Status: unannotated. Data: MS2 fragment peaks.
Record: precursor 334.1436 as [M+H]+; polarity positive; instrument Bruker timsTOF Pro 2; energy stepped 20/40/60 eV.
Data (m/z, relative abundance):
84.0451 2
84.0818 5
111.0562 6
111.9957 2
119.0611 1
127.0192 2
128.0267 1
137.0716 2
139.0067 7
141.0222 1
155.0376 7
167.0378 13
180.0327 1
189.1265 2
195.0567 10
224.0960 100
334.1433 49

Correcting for [M+H]+, the parent compound comes out at 334.1436 - 1.0073 = 333.1363 Da.
Elemental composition C16H20ClN5O (+2.1 ppm, RDBE 9), picked from 53 formulas within 10 ppm.
Candidate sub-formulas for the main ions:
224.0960 C11H15ClN3+, loss of C5H6N2O
167.0378 C8H8ClN2+, loss of C8H13N3O
155.0376 C7H8ClN2+, loss of C9H13N3O
139.0067 C6H4ClN2+, loss of C10H17N3O
111.0562 C5H7N2O+, loss of C11H14ClN3
Fragment-to-structure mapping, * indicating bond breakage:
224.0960 *C(C)N1CCN(c2ccncc2Cl)CC1
111.0562 *c1nc(C)cc(O)n1
The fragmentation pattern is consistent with Cc1cc(O)nc(C(C)N2CCN(c3ccncc3Cl)CC2)n1, formula C16H20ClN5O.
Stereoisomers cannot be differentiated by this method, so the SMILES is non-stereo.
